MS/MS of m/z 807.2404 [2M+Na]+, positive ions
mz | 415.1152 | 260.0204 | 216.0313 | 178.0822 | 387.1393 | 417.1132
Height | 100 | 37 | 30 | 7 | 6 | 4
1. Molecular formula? C18H21ClN4O4
2. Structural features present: carboxylic acid; amide; benzene ring; aryl chloride
3. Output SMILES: Cc1nc(C(=O)N(CCC(=O)O)C2CCOCC2)nn1-c1ccc(Cl)cc1
4. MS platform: Bruker timsTOF Pro 2
5. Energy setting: 60 eV
6. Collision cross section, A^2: 283.8
